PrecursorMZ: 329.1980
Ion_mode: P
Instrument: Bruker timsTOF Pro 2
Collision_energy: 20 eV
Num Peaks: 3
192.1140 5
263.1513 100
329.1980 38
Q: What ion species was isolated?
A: [M+H]+
Q: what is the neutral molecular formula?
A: C18H24N4O2
Q: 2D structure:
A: Cn1ccnc(N2CCCC(NC(=O)C3CC4C=CC3C4)C2)c1=O
